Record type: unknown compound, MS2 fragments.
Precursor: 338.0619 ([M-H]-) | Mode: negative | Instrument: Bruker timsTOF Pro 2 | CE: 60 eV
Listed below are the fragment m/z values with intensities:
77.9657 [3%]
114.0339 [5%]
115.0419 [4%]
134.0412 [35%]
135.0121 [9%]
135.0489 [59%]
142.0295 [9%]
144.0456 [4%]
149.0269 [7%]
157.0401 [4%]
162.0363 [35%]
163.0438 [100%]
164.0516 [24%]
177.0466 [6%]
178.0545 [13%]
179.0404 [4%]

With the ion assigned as [M-H]-, the free molecule has mass 338.0619 + 1.0073 = 339.0692.
Candidates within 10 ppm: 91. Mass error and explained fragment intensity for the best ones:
C12H8F3N7O2 +0.1 ppm, 99%
C15H18NO4PS -0.7 ppm, 100%
C14H14FN3O4S +0.8 ppm, 100%
C13H12F2N5O2P -1.4 ppm, 100%
C15H10FN7S -3.1 ppm, 99%
Both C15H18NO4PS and C14H14FN3O4S rationalize the MS/MS pattern to the same extent, and the correct formula is C14H14FN3O4S (+0.8 ppm, RDBE 9).
Working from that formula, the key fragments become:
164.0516 C9H7FNO-, loss of C5H6N2O3S
162.0363 C9H5FNO-, loss of C5H8N2O3S
144.0456 C9H6NO-, loss of C5H7FN2O3S
142.0295 C9H4NO-, loss of C5H9FN2O3S
134.0412 C8H5FN-, loss of C6H8N2O4S
Structure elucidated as c1(F)cc2c(cc1S(=O)(=O)NCc1ncc(C)o1)CCC(=O)N2; its formula is C14H14FN3O4S.
